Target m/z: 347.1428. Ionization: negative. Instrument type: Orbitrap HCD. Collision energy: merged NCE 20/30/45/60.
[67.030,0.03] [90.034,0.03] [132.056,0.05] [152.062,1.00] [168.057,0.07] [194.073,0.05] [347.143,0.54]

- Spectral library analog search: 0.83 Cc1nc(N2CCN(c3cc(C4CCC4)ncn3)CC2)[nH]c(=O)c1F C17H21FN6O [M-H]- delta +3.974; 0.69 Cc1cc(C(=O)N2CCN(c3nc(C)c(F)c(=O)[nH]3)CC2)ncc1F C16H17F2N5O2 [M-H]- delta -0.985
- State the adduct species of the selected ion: [M-H]-
- Top-ranked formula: C16H18F2N6O
- Can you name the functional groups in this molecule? piperazine, pyrimidine, aryl fluoride
- Write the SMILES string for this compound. Cc1nc(N2CCN(c3ncnc(C4CC4)c3F)CC2)[nH]c(=O)c1F
